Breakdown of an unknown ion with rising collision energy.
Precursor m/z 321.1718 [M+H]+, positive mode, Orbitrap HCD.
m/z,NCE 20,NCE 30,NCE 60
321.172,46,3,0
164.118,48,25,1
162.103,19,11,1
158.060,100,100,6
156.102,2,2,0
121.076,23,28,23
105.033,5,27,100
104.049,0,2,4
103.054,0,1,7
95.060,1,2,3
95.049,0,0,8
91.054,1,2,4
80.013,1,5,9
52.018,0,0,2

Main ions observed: 164.118 C9H14N3+; 162.103 C9H12N3+; 158.060 C10H8NO+; 121.076 C7H9N2+
What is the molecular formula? C19H20N4O
Substance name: 1-[(5-PHENYL-1,2-OXAZOL-4-YL)METHYL]-4-(PYRIDIN-2-YL)PIPERAZINE
What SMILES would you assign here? c1ccc(-c2oncc2CN2CCN(c3ccccn3)CC2)cc1
